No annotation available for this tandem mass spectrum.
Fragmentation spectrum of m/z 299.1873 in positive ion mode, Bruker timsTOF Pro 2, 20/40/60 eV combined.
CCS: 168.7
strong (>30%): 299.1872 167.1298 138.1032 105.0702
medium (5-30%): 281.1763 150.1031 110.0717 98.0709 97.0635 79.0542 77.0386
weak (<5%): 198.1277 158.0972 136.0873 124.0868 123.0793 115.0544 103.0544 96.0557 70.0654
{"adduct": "[M+H]+", "neutral_mass": "298.1794", "precursor_ion": "C17H23N4O+", "fragments": "167.1298 C8H15N4+, 150.1031 C8H12N3+, 138.1032 C7H12N3+, 110.0717 C5H8N3+, 105.0702 C8H9+, 98.0709 C4H8N3+, 97.0635 C6H9O+, 77.0386 C6H5+", "diagnostic_ions": "77.0386 = phenyl", "formula": "C17H22N4O", "rdbe": "9", "groups": "amide; benzene ring; piperidine", "smiles": "C(C(=O)N1CCCC(c2nncn2C)C1)c1ccccc1C"}
